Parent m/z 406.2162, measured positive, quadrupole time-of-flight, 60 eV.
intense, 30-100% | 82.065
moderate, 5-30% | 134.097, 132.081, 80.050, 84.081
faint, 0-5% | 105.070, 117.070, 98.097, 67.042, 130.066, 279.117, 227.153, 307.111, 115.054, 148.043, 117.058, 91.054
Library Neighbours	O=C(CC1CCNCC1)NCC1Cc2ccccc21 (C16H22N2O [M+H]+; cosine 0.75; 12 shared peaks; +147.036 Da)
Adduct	[M+H]+
Neutral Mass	405.2086
Candidate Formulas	C15H30F3N3O6 (+0.6 ppm), C21H31N3O3S (+0.8 ppm), C14H25F6N7 (+3.4 ppm), C15H34Cl2FN5O2 (+3.9 ppm), C18H30ClF2N5O (-4.4 ppm); 79 CHNOPSFCl formulas within 10 ppm
Formula	C21H31N3O3S
Precursor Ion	C21H32N3O3S+
Fragments	134.097 C9H12N+, 132.081 C9H10N+, 82.065 C5H8N+
Diagnostic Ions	84.081 = tetrahydropyridinium (piperidine type)
Smiles	CC1CCN(S(=O)(=O)N2CCC(C(=O)N3CCc4ccccc4C3)CC2)CC1
